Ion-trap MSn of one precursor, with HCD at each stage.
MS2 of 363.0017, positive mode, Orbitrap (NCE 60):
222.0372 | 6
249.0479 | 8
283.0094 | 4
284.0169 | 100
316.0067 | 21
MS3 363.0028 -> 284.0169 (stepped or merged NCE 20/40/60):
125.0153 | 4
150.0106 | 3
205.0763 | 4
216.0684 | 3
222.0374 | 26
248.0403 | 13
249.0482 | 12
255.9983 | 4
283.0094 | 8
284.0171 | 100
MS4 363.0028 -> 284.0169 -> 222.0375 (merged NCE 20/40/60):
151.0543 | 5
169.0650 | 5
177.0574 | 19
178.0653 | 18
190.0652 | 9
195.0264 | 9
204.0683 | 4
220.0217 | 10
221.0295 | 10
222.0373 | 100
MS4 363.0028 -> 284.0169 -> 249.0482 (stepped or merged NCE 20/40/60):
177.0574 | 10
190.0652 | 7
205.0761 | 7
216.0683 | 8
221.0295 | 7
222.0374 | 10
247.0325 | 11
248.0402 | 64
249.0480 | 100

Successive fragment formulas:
C16H12ClN2O2S2+ -(CH3O2S)-> C15H9ClN2S+ -(Cl)-> C15H9N2S+
Ion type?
[M+H]+
State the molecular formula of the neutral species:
C16H11ClN2O2S2
Please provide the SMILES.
CS(=O)(=O)c1ccc2c(c1)sc1nc(-c3ccc(Cl)cc3)cn12
